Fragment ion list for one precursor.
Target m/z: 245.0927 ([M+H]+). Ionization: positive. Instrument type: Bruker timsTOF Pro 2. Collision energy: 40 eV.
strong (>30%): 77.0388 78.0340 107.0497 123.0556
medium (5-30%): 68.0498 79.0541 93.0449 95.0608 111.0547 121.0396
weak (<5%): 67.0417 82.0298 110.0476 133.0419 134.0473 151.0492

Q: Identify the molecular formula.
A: C13H12N2O3
Q: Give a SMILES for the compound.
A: O=C(COc1ccccc1)Nc1cccnc1O
